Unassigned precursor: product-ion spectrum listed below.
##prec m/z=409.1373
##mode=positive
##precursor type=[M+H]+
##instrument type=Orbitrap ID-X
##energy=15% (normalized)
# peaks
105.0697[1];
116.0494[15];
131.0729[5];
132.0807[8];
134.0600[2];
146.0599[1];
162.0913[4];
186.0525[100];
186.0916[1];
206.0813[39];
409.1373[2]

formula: C20H19F3N2O4
smiles: CON=C(C(=O)OC)c1ccccc1CON=C(C)c1cccc(C(F)(F)F)c1
name: Trifloxystrobin
